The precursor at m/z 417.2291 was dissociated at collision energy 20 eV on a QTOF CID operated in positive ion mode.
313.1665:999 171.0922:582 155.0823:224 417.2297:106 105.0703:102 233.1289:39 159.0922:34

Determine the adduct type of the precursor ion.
[M+H]+
Which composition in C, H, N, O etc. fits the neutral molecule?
C25H28N4O2
Fragment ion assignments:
313.1665 C17H21N4O2+, 171.0922 C11H11N2+, 155.0823 C7H11N2O2+
Proposed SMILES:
CC(c1ccccc1)N1CC(C(=O)N(C)Cc2cnn(Cc3ccccc3)c2)CC1=O
